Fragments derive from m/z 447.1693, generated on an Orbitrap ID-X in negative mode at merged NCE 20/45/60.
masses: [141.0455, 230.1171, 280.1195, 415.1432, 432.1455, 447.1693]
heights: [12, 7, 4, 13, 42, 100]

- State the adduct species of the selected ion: [M-H]-
- what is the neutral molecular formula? C24H25ClN6O
- What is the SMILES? COc1cc(N2CCC(N)CC2)ccc1Nc1ncc(Cl)c(-c2c[nH]c3ccccc23)n1
